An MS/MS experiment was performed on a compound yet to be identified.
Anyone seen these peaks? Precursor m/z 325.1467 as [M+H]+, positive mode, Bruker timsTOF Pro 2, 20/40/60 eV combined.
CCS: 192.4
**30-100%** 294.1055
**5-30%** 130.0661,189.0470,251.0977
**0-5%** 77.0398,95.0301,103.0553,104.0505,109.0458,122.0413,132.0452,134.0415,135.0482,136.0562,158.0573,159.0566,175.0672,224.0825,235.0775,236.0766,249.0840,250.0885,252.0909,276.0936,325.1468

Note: [M+H]+ assumed; M = 325.1467 - 1.0073 = 324.1394 Da.
Of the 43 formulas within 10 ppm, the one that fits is C18H17FN4O (+2.4 ppm, RDBE 12).
Breaking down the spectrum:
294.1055 C17H13FN3O+, loss of methylamine (CH5N)
189.0470 C10H6FN2O+, loss of C8H12N2
132.0452 C8H6NO+, loss of C10H12FN3
109.0458 C7H6F+, loss of C11H12N4O; fluorobenzyl
95.0301 C6H4F+, loss of C12H14N4O
Compound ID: 1-(4-fluorophenyl)-N-{3-[(methylamino)methyl]phenyl}-1H-pyrazole-3-carboxamide; molecular formula C18H17FN4O; SMILES CNCc1cccc(NC(=O)c2ccn(-c3ccc(F)cc3)n2)c1
